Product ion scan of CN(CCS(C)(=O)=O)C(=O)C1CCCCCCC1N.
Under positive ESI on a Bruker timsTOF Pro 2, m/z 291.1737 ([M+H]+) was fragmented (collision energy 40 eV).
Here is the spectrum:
91.0550 6 C7H7+
93.0707 4 C7H9+
95.0167 25 C2H7O2S+
107.0164 2 C3H7O2S+
109.1019 12 C8H13+
119.0865 4 C9H11+
138.0594 100 C4H12NO2S+
154.1236 10 C9H16NO+
CCS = 164.3
